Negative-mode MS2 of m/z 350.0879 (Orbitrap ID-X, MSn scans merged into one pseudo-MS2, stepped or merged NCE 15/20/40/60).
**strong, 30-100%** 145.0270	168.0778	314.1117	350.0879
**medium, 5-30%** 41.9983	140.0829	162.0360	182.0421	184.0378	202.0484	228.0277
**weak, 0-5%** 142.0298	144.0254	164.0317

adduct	[M+Cl]-
candidate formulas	C11H23ClFN3O2S (+0.5 ppm), C14H16F3N3O2 (-3.1 ppm), C10H22ClN3O6 (-3.9 ppm), C9H22FN5O2S2 (-4.4 ppm); 22 CHNOPSFCl formulas within 5 ppm
formula	C14H16F3N3O2
groups	amide; secondary amine; benzene ring; pyrrolidine; trifluoromethyl
smiles	O=C(CNC(=O)c1cccc(C(F)(F)F)c1)NC1CCNC1
